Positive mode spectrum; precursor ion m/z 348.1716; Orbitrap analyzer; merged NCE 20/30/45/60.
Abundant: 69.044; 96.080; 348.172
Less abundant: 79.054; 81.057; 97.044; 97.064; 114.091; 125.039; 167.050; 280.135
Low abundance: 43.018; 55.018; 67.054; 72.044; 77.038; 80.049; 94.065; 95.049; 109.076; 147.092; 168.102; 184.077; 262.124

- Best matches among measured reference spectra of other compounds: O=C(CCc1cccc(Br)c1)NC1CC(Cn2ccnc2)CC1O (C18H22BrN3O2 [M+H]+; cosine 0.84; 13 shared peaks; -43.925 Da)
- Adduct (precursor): [M+H]+
- Neutral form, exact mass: 347.1645
- Candidate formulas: C16H24F3N3S (+0.1 ppm), C18H22FN3O3 (-0.6 ppm), C21H21N3O2 (+2.7 ppm); 24 CHNOPSFCl formulas within 5 ppm
- Deduce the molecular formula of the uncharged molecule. C18H22FN3O3
- Annotate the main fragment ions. 280.135 C15H19FNO3+; 125.039 C7H6FO+; 96.080 C6H10N+; 79.054 C6H7+; 69.044 C3H5N2+
- Count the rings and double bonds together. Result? 9
- Annotation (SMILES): OC1CC(Cn2ccnc2)CC1NC(=O)CCOc1ccccc1F
